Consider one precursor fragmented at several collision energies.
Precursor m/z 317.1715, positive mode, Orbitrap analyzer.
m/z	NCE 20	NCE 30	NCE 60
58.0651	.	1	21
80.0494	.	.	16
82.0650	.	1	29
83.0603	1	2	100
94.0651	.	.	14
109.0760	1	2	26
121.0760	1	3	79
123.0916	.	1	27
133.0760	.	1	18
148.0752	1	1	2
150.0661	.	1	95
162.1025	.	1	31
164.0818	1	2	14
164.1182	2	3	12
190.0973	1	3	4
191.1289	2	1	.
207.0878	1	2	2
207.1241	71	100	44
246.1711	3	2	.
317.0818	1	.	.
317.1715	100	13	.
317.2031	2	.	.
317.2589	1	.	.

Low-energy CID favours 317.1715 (C15H21N6O2+), whereas high-energy CID favours 83.0603 (C4H7N2+).
{"adduct": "[M+H]+", "fragments": "207.1241 C10H15N4O+, 164.1182 C9H14N3+, 164.0818 C8H10N3O+, 162.1025 C9H12N3+, 150.0661 C7H8N3O+, 133.0760 C8H9N2+, 123.0916 C7H11N2+, 121.0760 C7H9N2+", "formula": "C15H20N6O2", "smiles": "CN1CC(NC(=O)c2nc(C3CC3)no2)C(c2cncn2C)C1"}
